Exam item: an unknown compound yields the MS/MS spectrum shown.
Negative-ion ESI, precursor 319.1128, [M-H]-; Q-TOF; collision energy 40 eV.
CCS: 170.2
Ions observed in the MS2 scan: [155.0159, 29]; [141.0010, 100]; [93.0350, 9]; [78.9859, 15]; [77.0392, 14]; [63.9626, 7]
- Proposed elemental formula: C16H20N2O3S
- Candidate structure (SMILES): CCC(CS(=O)(=O)c1ccccc1)NC(=O)c1cccn1C
